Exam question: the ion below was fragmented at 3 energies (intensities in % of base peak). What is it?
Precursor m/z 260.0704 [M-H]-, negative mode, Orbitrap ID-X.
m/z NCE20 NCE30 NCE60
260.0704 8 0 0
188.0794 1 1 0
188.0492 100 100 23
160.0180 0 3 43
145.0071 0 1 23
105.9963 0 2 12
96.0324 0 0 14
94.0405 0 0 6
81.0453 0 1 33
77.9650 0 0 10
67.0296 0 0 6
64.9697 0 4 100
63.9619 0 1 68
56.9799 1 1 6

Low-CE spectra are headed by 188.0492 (C6H10N3O2S-); high-CE spectra are headed by 64.9697 (HO2S-).
fragments: 188.0492 C6H10N3O2S-; 160.0180 C4H6N3O2S-; 145.0071 C4H5N2O2S-; 105.9963 C2H4NO2S-; 81.0453 C4H5N2-; 64.9697 HO2S-; 63.9619 O2S-
formula: C9H15N3O4S
smiles: CCN(CCC(=O)O)S(=O)(=O)c1cn(C)cn1
